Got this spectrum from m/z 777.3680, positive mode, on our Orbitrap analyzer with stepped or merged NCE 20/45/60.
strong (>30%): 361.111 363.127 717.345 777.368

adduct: [M+Na]+
formula: C38H58O15
fragments: 717.345 C36H54NaO13+; 363.127 C13H24NaO10+; 361.111 C13H22NaO10+
class: Steroids and steroid derivatives / Steroid lactones
groups: ester; lactone; alcohol; methoxy; steroid-type tetracycle
smiles: COC1C(O)C(C)OC(OC2C(CO)OC(OC3CC4CCC5C(CCC6(C)C(C7=CC(=O)OC7)CCC56O)C4(C)C(OC(C)=O)C3)C(O)C2O)C1O
